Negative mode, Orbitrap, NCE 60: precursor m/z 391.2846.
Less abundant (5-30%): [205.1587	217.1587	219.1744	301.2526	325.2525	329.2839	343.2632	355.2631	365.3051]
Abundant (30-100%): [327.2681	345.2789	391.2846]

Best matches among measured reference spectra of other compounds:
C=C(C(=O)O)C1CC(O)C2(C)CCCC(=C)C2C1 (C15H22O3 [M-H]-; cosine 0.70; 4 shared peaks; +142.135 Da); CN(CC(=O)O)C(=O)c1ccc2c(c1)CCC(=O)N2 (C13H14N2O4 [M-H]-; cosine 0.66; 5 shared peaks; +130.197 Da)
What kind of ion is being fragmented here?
[M-H]-
Candidate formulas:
C24H40O4 (-2.0 ppm), C17H40N6O2S (-3.7 ppm), C21H41FO5 (-4.9 ppm); 11 CHNOPSFCl formulas within 5 ppm
Top-ranked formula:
C24H40O4
Composition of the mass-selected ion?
C24H39O4-
Fragmentation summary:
345.2789 C23H37O2-, 343.2632 C23H35O2-, 327.2681 C23H35O-
Chemical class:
Lipids and lipid-like molecules / Steroids and steroid derivatives
Structural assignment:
CC(CCC(=O)O)C1CCC2C3C(O)CC4CCCCC4(C)C3CC(O)C12C
Annotated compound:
Isodeoxycholic acid
